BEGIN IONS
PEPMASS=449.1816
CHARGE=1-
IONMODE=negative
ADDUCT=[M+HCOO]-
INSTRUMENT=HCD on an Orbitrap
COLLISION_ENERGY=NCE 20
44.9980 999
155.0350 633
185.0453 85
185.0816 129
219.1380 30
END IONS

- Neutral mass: 404.1835
- Possible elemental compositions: C22H28O7 (-0.3 ppm), C14H30ClFN4O6 (-1.0 ppm), C11H24F4N10S (-2.0 ppm), C21H31F3S2 (+3.6 ppm); 58 CHNOPSFCl formulas within 5 ppm
- Which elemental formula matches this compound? C22H28O7
- Which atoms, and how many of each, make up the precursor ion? C23H29O9-
- Give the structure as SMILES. COC(=O)C=CC=CC(=O)OC1C=C2COC(=O)C2(O)C2(C)CCCC(C)(C)C12
